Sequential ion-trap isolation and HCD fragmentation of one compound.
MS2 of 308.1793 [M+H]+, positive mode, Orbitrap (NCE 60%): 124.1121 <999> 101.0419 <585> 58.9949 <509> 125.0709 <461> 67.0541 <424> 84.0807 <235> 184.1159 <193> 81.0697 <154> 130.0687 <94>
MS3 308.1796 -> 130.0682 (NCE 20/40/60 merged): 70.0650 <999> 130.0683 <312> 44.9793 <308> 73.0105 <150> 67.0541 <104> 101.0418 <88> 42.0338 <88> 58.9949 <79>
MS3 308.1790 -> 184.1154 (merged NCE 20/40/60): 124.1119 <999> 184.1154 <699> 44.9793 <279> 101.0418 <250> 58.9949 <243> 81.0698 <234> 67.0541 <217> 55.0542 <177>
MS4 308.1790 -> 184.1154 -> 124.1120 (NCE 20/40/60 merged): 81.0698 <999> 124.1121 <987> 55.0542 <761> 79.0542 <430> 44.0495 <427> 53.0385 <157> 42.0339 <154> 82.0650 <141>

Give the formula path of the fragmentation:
C16H26N3OS+ -(C10H14N2O)-> C6H12NS+
C16H26N3OS+ -(C6H8N2O)-> C10H18NS+ -(C2H4S)-> C8H14N+
formula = C16H25N3OS
smiles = n1cc(CC)cnc1OC1CCN(C2CCSCC2)CC1
name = 5-ethyl-2-{[1-(thian-4-yl)piperidin-4-yl]oxy}pyrimidine
